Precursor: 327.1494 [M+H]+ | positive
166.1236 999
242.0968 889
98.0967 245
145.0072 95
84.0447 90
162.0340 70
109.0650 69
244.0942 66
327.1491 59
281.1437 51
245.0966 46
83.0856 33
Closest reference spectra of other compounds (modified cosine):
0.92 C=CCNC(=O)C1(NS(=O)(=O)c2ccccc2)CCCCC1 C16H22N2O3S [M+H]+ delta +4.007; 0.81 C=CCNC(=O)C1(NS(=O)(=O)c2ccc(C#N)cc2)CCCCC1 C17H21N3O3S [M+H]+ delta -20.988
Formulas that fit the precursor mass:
C12H16F2N8O (+1.9 ppm), C14H22N4O3S (+2.6 ppm), C13H27ClN2O3S (-3.0 ppm), C21H23ClO (-5.0 ppm), C14H22F4N2S (-5.7 ppm); 43 CHNOPSFCl formulas within 10 ppm
Chemical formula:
C14H22N4O3S
Parent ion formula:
C14H23N4O3S+
Equivalents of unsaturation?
6
Molecular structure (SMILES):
C=CCNC(=O)C1(NS(=O)(=O)c2cnn(C)c2)CCCCC1
Name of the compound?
1-(1-methyl-1H-pyrazole-4-sulfonamido)-N-(prop-2-en-1-yl)cyclohexane-1-carboxamide
Instrument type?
Bruker timsTOF Pro 2
Energy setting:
20 eV
CCS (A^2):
174.0
